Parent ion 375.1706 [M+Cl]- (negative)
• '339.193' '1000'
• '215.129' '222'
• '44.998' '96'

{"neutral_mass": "340.2012", "formula": "C18H24N6O", "fragments": "339.193 C18H23N6O-; 215.129 C12H15N4-", "smiles": "C(=O)(Nc1c(C#N)cnn1-c1nc(C)cc(C)n1)C(CCC)CCC", "instrument": "Orbitrap ID-X", "collision_energy": "NCE 15"}
